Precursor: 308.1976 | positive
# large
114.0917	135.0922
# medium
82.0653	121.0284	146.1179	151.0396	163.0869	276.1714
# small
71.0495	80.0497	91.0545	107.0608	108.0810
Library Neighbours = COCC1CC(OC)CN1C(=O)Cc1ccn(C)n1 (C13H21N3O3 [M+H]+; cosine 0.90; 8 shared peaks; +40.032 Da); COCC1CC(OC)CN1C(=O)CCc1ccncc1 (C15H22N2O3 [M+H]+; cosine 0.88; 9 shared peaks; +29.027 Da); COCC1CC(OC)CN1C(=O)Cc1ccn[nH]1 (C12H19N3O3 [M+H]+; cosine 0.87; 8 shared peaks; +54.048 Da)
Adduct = [M+H]+
Candidate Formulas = C16H25N3O3 (+2.4 ppm), C15H30ClNO3 (-3.6 ppm), C11H26ClN7O (+5.2 ppm), C14H22FN7 (-5.7 ppm), C9H22FN9O2 (+7.4 ppm); 14 CHNOPSFCl formulas within 10 ppm
Formula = C16H25N3O3
Fragments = 276.1714 C15H22N3O2+; 163.0869 C9H11N2O+; 151.0396 C8H7O3+; 146.1179 C7H16NO2+; 135.0922 C8H11N2+; 121.0284 C7H5O2+; 114.0917 C6H12NO+; 82.0653 C5H8N+
Smiles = COCC1CC(OC)CN1C(=O)Cc1n[nH]c2c1CCCC2
Instrument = Bruker timsTOF Pro 2
Collision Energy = 40 eV
Ccs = 175.8
